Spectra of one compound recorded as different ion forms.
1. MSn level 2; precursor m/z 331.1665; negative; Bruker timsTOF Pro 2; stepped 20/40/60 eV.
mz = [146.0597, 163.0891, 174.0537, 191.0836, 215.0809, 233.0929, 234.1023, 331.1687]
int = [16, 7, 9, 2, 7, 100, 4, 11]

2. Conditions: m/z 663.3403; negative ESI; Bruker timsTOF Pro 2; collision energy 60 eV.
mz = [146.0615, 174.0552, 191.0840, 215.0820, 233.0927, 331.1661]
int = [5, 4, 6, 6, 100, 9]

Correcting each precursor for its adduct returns 332.1738 from 331.1665 as [M-H]-; 332.1738 from 663.3403 as [2M-H]-.
MolecularFormula:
C18H24N2O4
Product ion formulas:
from the [2M-H]- precursor, 331.1661 C18H23N2O4-; 233.0927 C12H13N2O3-; 215.0820 C12H11N2O2-; 191.0840 C10H11N2O2-; 146.0615 C9H8NO-
Structure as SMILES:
CC(NC(=O)CC1(O)CCCCC1)c1ccc2c(c1)NC(=O)CO2
